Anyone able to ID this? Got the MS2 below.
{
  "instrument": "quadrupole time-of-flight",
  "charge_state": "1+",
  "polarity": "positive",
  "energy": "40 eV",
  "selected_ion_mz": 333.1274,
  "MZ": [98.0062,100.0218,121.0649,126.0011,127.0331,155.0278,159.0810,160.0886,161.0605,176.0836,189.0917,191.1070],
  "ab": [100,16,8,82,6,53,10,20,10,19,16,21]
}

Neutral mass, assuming [M+H]+: 333.1274 - 1.0073 = 332.1201 Da.
Candidate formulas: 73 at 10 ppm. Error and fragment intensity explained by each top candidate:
C14H21FN2O4S -1.5 ppm, 100%
C17H20N2O3S +2.0 ppm, 100%
C12H21ClN6OS +4.6 ppm, 100%
Coverage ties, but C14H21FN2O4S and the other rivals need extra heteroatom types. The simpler C17H20N2O3S is right (+2.0 ppm; RDBE 9).
Working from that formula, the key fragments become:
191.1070 C12H15O2+, loss of C5H6N2OS
160.0886 C11H12O+, loss of C6H9N2O2S
155.0278 C6H7N2OS+, loss of C11H14O2
126.0011 C5H4NOS+, loss of C12H17NO2
98.0062 C4H4NS+, loss of C13H17NO3
Spectrum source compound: COc1cc(CC2CN(C(=O)c3cnc(C)s3)C2)cc(OC)c1, C17H20N2O3S.
